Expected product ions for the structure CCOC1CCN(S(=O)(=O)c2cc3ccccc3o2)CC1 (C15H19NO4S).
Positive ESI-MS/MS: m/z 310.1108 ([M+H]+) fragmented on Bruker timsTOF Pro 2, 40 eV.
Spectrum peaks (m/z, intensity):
strong (>30%): 84.0811 [C5H10N+] 89.0387 [C7H5+] 100.0760 [C5H10NO+] 133.0288
medium (5-30%): 82.0653 [C5H8N+] 85.0885 [C5H11N+] 105.0336 180.9960 [C8H5O3S+]
Ion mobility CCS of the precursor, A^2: 168.8
